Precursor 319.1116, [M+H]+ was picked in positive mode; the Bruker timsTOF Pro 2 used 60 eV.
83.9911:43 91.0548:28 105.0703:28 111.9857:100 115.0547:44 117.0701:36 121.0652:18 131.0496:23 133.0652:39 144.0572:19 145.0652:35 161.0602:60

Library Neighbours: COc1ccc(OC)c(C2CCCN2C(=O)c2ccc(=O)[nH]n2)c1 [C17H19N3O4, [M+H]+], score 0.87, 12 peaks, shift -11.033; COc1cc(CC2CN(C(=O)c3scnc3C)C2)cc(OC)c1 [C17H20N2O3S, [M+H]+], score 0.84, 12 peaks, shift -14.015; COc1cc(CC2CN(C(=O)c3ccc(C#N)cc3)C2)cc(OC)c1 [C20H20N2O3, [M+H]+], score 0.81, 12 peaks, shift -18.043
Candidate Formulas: C16H18N2O3S (+1.6 ppm), C8H23ClN6OS2 (-6.3 ppm), C9H15FN8O2S (+6.5 ppm); 64 CHNOPSFCl formulas within 10 ppm
Formula: C16H18N2O3S
Fragments: 161.0602 C10H9O2+; 133.0652 C9H9O+; 115.0547 C9H7+; 111.9857 C4H2NOS+; 83.9911 C3H2NS+
Smiles: COc1cc(CC2CN(C(=O)c3cscn3)C2)cc(OC)c1
